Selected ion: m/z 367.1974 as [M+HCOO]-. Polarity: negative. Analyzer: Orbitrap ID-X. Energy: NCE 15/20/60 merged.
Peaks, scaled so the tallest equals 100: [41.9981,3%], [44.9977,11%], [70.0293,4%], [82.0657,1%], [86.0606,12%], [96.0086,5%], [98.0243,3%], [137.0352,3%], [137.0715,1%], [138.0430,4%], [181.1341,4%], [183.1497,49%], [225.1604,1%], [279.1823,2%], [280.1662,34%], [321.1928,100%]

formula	C16H26N4O3
name	N-(3,5-dimethyl-1,2-oxazol-4-yl)-3-[(2-methylpropanamido)methyl]piperidine-1-carboxamide
smiles	Cc1noc(C)c1NC(=O)N1CCCC(CNC(=O)C(C)C)C1
